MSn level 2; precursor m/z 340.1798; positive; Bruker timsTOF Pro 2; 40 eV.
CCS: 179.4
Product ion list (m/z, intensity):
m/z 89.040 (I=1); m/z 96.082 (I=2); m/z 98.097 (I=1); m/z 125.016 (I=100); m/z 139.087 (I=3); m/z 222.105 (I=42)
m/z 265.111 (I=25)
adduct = [M+H]+
formula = C17H26ClN3O2
smiles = CC(CO)NC(=O)NCC1CCN(Cc2ccccc2Cl)CC1
